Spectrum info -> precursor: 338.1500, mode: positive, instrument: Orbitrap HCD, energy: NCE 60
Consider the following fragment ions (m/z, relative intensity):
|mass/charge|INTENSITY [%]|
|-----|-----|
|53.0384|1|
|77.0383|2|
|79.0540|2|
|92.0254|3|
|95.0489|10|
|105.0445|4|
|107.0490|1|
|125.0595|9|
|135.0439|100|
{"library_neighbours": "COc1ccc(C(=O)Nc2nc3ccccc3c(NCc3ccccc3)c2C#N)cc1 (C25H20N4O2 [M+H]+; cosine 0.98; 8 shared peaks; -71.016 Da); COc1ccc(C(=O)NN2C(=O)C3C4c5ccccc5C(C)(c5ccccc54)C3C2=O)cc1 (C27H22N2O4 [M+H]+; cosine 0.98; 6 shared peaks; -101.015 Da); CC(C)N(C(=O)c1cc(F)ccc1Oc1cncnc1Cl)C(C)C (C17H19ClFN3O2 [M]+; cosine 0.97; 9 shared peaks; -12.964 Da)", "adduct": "[M+H]+", "formula": "C19H19N3O3", "fragments": "135.0439 C8H7O2+, 95.0489 C6H7O+", "groups": "amide; methoxy; benzene ring", "smiles": "COc1ccc(C(=O)Nc2nnc(Cc3ccc(C)cc3C)o2)cc1"}
